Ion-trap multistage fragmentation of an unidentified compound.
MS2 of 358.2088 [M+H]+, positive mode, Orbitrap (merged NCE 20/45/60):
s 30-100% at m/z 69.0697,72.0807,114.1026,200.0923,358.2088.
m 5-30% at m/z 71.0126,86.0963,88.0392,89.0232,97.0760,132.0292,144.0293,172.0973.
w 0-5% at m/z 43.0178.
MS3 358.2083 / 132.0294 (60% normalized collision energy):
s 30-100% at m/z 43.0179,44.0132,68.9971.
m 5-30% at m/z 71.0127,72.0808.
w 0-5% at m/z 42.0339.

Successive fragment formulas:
C15H28N5O5+, minus C11H22N4O gives C4H6NO4+
FORMULA: C15H27N5O5
SMILES: CC(C)CC(NC(=O)C1OC1C(=O)O)C(=O)NCCCCN=C(N)N
